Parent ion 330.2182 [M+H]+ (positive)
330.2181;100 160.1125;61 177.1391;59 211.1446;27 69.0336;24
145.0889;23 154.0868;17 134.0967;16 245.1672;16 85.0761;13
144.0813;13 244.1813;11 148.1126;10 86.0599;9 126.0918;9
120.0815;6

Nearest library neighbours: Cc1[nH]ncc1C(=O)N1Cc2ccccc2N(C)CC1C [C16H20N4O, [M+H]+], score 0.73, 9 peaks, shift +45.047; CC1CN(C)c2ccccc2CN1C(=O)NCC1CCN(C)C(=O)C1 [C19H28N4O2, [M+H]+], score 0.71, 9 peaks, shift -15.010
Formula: C19H27N3O2
Candidate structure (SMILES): CC1CN(C)c2ccccc2CN1C(=O)CCCNC(=O)C1CC1
Which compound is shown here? N-[4-(1,3-dimethyl-2,3,4,5-tetrahydro-1H-1,4-benzodiazepin-4-yl)-4-oxobutyl]cyclopropanecarboxamide
Instrument: Bruker timsTOF Pro 2
Energy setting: stepped 20/40/60 eV
Collision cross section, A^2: 179.5
